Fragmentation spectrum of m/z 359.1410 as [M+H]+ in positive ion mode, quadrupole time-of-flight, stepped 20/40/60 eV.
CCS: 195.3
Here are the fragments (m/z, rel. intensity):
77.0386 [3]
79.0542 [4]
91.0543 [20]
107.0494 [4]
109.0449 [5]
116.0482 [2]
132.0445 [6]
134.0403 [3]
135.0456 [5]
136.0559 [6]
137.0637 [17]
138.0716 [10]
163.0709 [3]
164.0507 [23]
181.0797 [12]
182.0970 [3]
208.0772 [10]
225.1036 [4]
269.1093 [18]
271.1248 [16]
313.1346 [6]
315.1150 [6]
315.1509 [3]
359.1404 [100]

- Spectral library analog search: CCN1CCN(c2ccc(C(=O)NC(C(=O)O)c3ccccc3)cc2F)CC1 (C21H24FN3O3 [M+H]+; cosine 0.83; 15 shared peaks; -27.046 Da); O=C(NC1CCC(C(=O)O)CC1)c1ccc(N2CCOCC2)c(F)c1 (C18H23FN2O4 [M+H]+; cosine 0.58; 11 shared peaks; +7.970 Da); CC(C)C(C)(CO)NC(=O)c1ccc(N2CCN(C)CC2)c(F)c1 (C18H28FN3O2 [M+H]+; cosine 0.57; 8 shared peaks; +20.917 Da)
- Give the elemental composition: C19H19FN2O4
- Which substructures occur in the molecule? carboxylic acid, amide, aniline nitrogen, benzene ring, morpholine, aryl fluoride
- What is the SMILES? O=C(NC(C(=O)O)c1ccccc1)c1ccc(N2CCOCC2)c(F)c1
